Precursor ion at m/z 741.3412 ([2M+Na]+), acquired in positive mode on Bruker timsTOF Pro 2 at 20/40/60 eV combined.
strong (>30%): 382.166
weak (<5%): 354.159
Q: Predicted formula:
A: C18H22FN5O2
Q: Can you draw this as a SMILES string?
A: O=C(Nc1cc(-n2nnnc2C2CC2)ccc1F)C(C)C1CCOCC1
